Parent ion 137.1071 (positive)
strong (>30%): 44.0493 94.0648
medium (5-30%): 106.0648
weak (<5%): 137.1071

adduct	[M+H]+
formula	C8H12N2
neutral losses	CH5N (methylamine) to 106.0648
np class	Alkaloids; Nicotinic acid alkaloids
smiles	CNCCc1ccccn1
name	betahistine
reported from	Caenorhabditis elegans
instrument	Orbitrap ID-X
collision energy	NCE 30%
